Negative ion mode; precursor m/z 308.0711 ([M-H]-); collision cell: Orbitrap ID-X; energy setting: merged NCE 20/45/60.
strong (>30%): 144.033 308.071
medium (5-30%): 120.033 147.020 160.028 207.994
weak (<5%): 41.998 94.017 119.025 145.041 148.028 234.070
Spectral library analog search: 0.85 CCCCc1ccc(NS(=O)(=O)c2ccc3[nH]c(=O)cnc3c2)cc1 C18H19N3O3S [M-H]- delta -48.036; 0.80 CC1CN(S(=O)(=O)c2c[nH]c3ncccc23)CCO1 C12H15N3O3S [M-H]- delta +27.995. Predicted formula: C13H15N3O4S. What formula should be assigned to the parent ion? C13H14N3O4S-. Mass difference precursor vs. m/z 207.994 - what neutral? C5H10NO. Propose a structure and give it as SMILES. c1c(S(=O)(=O)N2CCCC(O)C2)ccc2[nH]c(=O)cnc12.
